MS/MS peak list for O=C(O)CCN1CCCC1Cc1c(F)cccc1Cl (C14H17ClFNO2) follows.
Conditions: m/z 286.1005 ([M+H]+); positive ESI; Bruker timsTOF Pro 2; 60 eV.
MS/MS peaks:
107.0297;12 C7H4F+
108.0376;7 C7H5F+
116.9911;4
133.0455;6 C9H6F+
134.0528;7 C9H7F+
143.0064;100 C7H5ClF+
146.0536;4 C10H7F+
147.0611;5 C10H8F+
